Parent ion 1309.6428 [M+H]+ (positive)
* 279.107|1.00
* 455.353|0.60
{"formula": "C62H100O29", "precursor_ion": "C62H101O29+", "smiles": "CC1OC(OC2C(OC(=O)C34CCC(C)(C)CC3C3=CCC5C6(C)CCC(OC7OC(COC8OCC(O)C(O)C8O)C(O)C(O)C7O)C(C)(C)C6CCC5(C)C3(C)CC4O)OCC(O)C2O)C(O)C(O)C1OC1OCC(O)C(OC2OCC(O)C(O)C2O)C1O", "name": "Astersaponin F", "instrument": "Orbitrap ID-X", "collision_energy": "NCE 20"}
